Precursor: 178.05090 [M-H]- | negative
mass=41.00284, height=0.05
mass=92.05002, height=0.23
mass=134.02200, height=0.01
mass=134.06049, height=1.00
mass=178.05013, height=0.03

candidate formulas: C9H9NO3 (-0.4 ppm), C7H11F2NS (+0.8 ppm), C4H10ClN5O (+4.4 ppm)
formula: C9H9NO3
precursor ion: C9H8NO3-
fragments: 134.06049 C8H8NO-, 92.05002 C6H6N-, 41.00284 C2HO-
name: 4-Acetamidobenzoic acid
smiles: CC(=O)Nc1ccc(C(=O)O)cc1
instrument: Orbitrap ID-X
collision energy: 30% (normalized)
